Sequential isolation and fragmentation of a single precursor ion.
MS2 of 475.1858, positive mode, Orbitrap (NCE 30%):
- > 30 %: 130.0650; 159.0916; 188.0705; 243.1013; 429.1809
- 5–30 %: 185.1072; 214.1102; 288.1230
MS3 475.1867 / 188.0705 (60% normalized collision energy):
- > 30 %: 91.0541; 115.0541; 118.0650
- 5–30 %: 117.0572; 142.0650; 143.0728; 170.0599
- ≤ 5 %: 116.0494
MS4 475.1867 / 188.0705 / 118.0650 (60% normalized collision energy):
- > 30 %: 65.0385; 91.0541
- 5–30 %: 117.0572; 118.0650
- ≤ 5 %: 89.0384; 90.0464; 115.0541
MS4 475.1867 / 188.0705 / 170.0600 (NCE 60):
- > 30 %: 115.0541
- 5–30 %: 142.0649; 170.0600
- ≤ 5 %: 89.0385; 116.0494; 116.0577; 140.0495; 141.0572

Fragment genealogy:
C27H27N2O6+, minus C16H17NO4 gives C11H10NO2+, minus C3H2O2 gives C8H8N+
C27H27N2O6+, minus C16H17NO4 gives C11H10NO2+, minus H2O gives C11H8NO+
ADDUCT	[M+H]+
FORMULA	C27H26N2O6
SMILES	CC(Oc1ccc2c3c(c(=O)oc2c1)CCCC3)C(=O)NC(Cc1c[nH]c2ccccc12)C(=O)O
